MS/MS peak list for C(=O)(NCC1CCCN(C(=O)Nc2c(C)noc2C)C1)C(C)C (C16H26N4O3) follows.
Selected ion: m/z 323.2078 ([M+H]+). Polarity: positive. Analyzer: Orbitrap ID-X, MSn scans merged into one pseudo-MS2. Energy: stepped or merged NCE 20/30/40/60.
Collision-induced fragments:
m/z,norm. int.,ion
280.2020,2,
211.1441,15,C11H19N2O2+
185.1648,14,C10H21N2O+
141.1022,100,C7H13N2O+
98.0964,10,C6H12N+
96.0807,15,C6H10N+
79.0542,2,C6H7+
72.0807,5,C4H10N+
70.0651,3,C4H8N+
69.0698,2,C5H9+
56.0495,4,C3H6N+
55.0542,3,C4H7+
44.0495,18,C2H6N+
43.0543,2,C3H7+
